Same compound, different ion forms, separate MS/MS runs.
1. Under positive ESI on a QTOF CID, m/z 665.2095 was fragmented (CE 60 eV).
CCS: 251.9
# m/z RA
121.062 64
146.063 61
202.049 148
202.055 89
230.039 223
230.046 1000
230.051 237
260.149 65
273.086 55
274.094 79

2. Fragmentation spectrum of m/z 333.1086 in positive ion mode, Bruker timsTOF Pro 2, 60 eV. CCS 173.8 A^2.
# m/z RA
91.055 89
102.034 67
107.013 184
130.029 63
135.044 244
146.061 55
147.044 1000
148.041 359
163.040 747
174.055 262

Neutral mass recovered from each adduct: 332.1011 from 665.2095 as [2M+H]+; 332.1013 from 333.1086 as [M+H]+.
Formula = C16H16N2O6
Fragments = from the [2M+H]+ precursor, 273.086 C14H13N2O4+; 230.046 C12H8NO4+; 202.049 C11H8NO3+
Name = 3-{1-[5-(2,3-dihydro-1,4-benzodioxin-6-yl)-1,3-oxazol-4-yl]-N-methylformamido}propanoic acid
Smiles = CN(CCC(=O)O)C(=O)c1ncoc1-c1ccc2c(c1)OCCO2
